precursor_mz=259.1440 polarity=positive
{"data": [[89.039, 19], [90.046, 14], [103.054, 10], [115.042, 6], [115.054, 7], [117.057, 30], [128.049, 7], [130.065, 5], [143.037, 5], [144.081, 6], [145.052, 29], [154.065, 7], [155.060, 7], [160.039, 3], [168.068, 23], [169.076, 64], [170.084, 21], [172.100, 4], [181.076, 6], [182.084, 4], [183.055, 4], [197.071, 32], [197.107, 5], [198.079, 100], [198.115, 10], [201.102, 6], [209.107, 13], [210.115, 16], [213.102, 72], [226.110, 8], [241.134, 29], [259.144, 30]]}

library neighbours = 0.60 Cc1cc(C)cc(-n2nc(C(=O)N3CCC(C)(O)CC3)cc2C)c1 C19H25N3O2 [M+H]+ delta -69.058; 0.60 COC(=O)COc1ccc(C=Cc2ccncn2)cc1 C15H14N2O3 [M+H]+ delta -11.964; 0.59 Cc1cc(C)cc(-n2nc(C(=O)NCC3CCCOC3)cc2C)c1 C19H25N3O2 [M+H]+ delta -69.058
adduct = [M+H]+
candidate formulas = C15H18N2O2 (-0.4 ppm), C6H20FN6O2P (-0.8 ppm), C12H22ClF3 (+2.0 ppm), C10H19ClN6 (+2.9 ppm); 9 CHNOPSFCl formulas within 5 ppm
formula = C15H18N2O2
fragments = 213.102 C13H13N2O+; 198.079 C12H10N2O+; 169.076 C11H9N2+
groups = alcohol, methoxy, benzene ring, pyridine, piperidine
smiles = COc1cccc2c(N3CCCC(O)C3)nccc12
instrument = Orbitrap ID-X, MSn scans merged into one pseudo-MS2
collision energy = stepped or merged NCE 20/40/45/60
